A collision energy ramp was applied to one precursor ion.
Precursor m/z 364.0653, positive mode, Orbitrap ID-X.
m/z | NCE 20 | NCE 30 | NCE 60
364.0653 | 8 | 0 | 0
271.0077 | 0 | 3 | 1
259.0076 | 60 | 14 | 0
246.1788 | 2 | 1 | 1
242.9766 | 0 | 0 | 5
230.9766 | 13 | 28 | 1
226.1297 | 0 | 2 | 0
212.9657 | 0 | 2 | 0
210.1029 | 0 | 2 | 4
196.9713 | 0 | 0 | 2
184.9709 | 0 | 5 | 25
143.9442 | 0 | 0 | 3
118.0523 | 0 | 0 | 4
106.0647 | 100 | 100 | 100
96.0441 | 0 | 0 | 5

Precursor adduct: [M+H]+
Write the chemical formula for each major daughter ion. 259.0076 C9H12BrN2O2+, 230.9766 C7H8BrN2O2+, 184.9709 C6H6BrN2+, 106.0647 C7H8N+
State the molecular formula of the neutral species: C16H18BrN3O2
Proposed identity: ethyl 3-bromo-6-{methyl[2-(pyridin-2-yl)ethyl]amino}pyridine-2-carboxylate
Predicted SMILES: CCOC(=O)c1nc(N(C)CCc2ccccn2)ccc1Br
